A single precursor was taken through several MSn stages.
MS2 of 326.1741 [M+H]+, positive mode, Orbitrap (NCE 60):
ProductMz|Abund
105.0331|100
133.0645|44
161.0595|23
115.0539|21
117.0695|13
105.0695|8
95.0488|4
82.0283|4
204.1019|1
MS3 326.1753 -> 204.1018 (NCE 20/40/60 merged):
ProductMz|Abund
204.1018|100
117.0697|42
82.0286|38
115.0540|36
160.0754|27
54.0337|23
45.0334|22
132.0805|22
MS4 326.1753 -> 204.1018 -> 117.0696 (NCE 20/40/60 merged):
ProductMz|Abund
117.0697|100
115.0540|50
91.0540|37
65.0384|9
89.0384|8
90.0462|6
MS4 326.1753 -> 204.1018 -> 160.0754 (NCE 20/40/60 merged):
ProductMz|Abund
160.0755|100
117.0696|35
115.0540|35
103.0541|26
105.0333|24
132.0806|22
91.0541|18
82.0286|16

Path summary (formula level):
C20H24NO3+ -(C8H10O)-> C12H14NO2+ -(C3H5NO2)-> C9H9+
C20H24NO3+ -(C8H10O)-> C12H14NO2+ -(C2H4O)-> C10H10NO+
FORMULA: C20H23NO3
SMILES: Cc1cccc(C)c1OCCNC(=O)CCC(=O)c1ccccc1
NAME: N-[2-(2,6-dimethylphenoxy)ethyl]-4-oxo-4-phenylbutanamide
